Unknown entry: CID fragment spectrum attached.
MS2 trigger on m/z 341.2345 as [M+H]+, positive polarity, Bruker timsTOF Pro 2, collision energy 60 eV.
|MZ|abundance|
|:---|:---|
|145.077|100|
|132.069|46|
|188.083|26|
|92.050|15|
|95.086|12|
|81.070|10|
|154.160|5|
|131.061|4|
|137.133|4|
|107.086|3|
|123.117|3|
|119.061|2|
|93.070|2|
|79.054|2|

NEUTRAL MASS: 340.2263
FORMULA: C20H28N4O
GROUPS: urea; benzene ring; pyrrolidine; imidazole
SMILES: CC1(C)CC2CC(C)(CN2C(=O)NCCc2nc3ccccc3[nH]2)C1
